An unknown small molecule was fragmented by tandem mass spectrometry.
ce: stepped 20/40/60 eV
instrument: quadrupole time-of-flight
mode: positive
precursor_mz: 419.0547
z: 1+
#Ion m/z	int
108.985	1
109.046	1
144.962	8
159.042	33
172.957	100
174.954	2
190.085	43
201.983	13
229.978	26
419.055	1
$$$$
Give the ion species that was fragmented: [M+H]+. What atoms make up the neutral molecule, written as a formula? C18H15Cl2F3N2O2. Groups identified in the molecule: amide, benzene ring, trifluoromethyl, aryl chloride. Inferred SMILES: CN(Cc1ccc(C(F)(F)F)cc1)C(=O)CNC(=O)c1ccc(Cl)cc1Cl.
